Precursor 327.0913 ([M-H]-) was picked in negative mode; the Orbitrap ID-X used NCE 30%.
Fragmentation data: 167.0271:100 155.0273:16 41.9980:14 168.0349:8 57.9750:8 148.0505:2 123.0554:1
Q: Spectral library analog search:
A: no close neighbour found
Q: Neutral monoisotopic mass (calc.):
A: 328.0994
Q: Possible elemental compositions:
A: C16H16N4O2S (-2.5 ppm), C15H21Cl2F3 (+4.1 ppm), C11H19F2N2O5P (-4.2 ppm); 36 CHNOPSFCl formulas within 5 ppm
Q: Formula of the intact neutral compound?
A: C16H16N4O2S
Q: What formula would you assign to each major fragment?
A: 167.0271 C7H7N2OS-; 155.0273 C6H7N2OS-; 41.9980 CNO-
Q: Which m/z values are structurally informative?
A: 41.9980 = cyanate
Q: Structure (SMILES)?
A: Cc1ccc(-c2noc(CSc3nc(=O)c(C)c(C)[nH]3)n2)cc1
